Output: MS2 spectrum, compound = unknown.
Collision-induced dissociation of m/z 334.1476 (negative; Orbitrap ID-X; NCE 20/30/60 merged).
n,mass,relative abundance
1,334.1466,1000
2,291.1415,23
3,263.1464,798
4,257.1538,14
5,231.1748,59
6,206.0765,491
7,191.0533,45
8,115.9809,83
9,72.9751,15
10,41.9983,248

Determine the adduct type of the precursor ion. [M-H]-
Monoisotopic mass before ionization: 335.1555
Precursor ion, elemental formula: C18H24NO3S-
Main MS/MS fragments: 263.1464 C16H23OS-; 231.1748 C16H23O-; 206.0765 C12H14OS-; 115.9809 C3H2NO2S-; 41.9983 CNO-
Peak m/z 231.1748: C16H23O-
Loss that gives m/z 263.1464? C2HNO2
Any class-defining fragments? 41.9983 = cyanate
Write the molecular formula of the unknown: C18H25NO3S
In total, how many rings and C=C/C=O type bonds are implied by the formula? 7
What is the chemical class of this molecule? Benzene and substituted derivatives / Phenylpropanes
Q: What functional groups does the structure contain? imide; phenol; thioether; benzene ring
Deduced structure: CC(C)(C)c1cc(CC2SC(=O)NC2=O)cc(C(C)(C)C)c1O
